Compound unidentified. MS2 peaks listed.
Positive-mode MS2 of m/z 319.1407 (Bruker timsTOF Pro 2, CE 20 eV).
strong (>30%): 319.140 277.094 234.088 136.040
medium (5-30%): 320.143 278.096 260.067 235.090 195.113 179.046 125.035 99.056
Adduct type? [M+H]+
Annotated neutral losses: C3H6 (propene) to 277.094
Write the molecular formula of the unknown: C15H18N4O4
In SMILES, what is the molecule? Cc1cc(NC(=O)N(Cc2ccc([N+](=O)[O-])cc2)C(C)C)no1
